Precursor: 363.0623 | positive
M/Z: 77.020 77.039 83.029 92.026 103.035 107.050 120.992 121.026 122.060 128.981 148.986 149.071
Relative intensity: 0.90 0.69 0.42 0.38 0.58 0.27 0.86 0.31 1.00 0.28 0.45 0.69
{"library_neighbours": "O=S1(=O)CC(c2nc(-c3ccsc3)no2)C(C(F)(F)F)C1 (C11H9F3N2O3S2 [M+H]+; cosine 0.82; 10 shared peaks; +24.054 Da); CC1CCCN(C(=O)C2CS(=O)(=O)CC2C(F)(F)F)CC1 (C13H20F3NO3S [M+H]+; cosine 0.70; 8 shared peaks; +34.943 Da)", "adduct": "[M+H]+", "formula": "C14H13F3N2O4S", "diagnostic_ions": "77.039 = phenyl", "rdbe": "8", "smiles": "c1cc(OC)ccc1-c1noc(C2CS(=O)(=O)CC2C(F)(F)F)n1", "name": "3-[3-(4-methoxyphenyl)-1,2,4-oxadiazol-5-yl]-4-(trifluoromethyl)-1lambda6-thiolane-1,1-dione", "instrument": "Bruker timsTOF Pro 2", "collision_energy": "60 eV", "ccs": "174.1"}
